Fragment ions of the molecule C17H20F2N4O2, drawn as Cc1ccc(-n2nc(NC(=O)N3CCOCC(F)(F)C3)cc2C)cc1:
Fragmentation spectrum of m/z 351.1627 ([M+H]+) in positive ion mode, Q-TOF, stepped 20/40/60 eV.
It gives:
strong, above 30% of base peak: 214.099	351.163 [C17H21F2N4O2+] | medium, 5-30%: 131.073	138.073 [C5H10F2NO+]	144.081	145.077 [C6H10FN2O+]	146.097	171.091 [C11H11N2+]	174.067 | weak, below 5%: 147.093
